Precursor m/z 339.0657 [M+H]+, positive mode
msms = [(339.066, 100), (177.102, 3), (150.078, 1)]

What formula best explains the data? C16H16Cl2N2O2
Interpreted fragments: 177.102 C10H13N2O+
Neutral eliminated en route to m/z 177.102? C6H4Cl2O
What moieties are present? amide, benzene ring, pyridine, aryl chloride
Any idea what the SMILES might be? O=C(CCCOc1ccc(Cl)cc1Cl)NCc1ccncc1
Best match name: 4-(2,4-dichlorophenoxy)-N-(pyridin-4-ylmethyl)butanamide
Instrument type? Orbitrap ID-X
Which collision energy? 20% (normalized)
